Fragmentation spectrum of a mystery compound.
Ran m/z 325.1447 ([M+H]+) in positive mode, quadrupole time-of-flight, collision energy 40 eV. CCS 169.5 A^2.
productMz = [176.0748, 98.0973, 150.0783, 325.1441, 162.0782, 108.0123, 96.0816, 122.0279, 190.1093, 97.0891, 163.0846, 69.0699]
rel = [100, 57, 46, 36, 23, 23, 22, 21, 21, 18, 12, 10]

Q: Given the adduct [M+H]+, what is the neutral mass? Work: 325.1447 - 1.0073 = 324.1374 Da.
46 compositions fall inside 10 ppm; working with C13H20N6O2S (+1.8 ppm; RDBE 7).
Can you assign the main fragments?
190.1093 C9H12N5+, loss of C4H9NO2S
176.0748 C7H14NO2S+, loss of C6H7N5
162.0782 C7H8N5+, loss of C6H13NO2S
150.0783 C6H8N5+, loss of C7H13NO2S
122.0279 C3H8NO2S+, loss of C10H13N5
108.0123 C2H6NO2S+, loss of C11H15N5
98.0973 C6H12N+, loss of C7H9N5O2S
97.0891 C6H11N+, loss of C7H10N5O2S
96.0816 C6H10N+, loss of C7H11N5O2S
The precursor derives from N-[(1-methanesulfonylpiperidin-4-yl)methyl]-1-methyl-1H-pyrazolo[3,4-d]pyrimidin-4-amine (C13H20N6O2S), SMILES Cn1ncc2c(NCC3CCN(S(C)(=O)=O)CC3)ncnc21.
